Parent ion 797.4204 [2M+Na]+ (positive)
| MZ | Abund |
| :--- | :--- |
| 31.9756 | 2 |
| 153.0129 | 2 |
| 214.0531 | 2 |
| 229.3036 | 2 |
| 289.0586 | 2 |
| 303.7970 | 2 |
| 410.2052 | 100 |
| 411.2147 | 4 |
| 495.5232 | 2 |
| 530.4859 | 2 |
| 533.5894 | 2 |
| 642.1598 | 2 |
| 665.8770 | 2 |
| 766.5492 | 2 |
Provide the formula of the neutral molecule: C21H29N3O4. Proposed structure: CCCOc1ccc(C(=O)N2CCOC(Cn3cc(C)cn3)C2)cc1OCC. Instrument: Bruker timsTOF Pro 2. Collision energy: 40 eV. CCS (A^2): 284.1.
